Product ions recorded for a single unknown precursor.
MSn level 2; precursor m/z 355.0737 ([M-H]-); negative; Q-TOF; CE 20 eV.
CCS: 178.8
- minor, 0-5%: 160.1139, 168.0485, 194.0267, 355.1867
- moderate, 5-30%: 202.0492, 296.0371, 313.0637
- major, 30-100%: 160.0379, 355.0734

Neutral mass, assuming [M-H]-: 355.0737 + 1.0073 = 356.0810 Da.
Filtering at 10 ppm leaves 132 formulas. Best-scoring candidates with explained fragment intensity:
C9H15F2N6O5P 0.0 ppm, 100%
C15H18Cl2N4O2 +0.8 ppm, 100%
C9H15F3N8S2 -1.0 ppm, 100%
C16H15F3N2O2S +1.0 ppm, 100%
Fragment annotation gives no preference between C16H15F3N2O2S and C15H18Cl2N4O2; C16H15F3N2O2S is the formula (+1.0 ppm, RDBE 9).
Taking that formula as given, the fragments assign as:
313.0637 C14H12F3N2OS-, loss of ketene (C2H2O)
296.0371 C14H9F3NOS-, loss of C2H5NO
202.0492 C9H7F3NO-, loss of C7H7NOS
160.0379 C7H5F3N-, loss of C9H9NO2S
Structural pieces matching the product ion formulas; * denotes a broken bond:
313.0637 *NC(CC(=O)Nc1cccc(C(F)(F)F)c1)c1cccs1
296.0371 *C(CC(=O)Nc1cccc(C(F)(F)F)c1)c1cccs1
202.0492 *CC(=O)Nc1cccc(C(F)(F)F)c1
160.0379 *Nc1cccc(C(F)(F)F)c1
Result: 3-acetamido-3-(thiophen-2-yl)-N-[3-(trifluoromethyl)phenyl]propanamide | C16H15F3N2O2S | CC(=O)NC(CC(=O)Nc1cccc(C(F)(F)F)c1)c1cccs1
